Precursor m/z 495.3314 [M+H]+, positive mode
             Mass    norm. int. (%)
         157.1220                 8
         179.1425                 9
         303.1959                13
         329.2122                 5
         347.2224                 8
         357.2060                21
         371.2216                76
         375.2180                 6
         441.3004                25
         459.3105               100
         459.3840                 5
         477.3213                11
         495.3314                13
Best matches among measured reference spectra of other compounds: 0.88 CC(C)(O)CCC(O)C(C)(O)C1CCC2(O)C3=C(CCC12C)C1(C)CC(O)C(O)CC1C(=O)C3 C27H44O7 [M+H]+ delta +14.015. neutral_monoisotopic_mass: 494.3244. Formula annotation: C28H46O7. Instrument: Orbitrap ID-X. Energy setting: NCE 15.
